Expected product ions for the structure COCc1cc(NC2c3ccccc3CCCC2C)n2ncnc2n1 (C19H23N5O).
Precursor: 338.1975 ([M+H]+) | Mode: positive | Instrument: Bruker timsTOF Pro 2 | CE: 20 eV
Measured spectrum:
       mass/charge  RelativeIntensity
-------------------------------------
           117.070                 11
           148.062                  3
           159.117                 26
           180.089                100
           338.198                 14
CCS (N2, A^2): 183.7
